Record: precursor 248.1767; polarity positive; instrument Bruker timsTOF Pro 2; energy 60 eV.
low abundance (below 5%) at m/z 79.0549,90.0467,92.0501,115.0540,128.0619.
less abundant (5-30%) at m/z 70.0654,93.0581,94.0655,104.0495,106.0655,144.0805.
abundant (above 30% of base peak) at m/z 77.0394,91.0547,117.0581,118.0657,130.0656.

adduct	[M+H]+
formula	C14H21N3O
groups	aniline nitrogen, urea, benzene ring, pyrrolidine
smiles	CCCNC(=O)N1CCC(Nc2ccccc2)C1
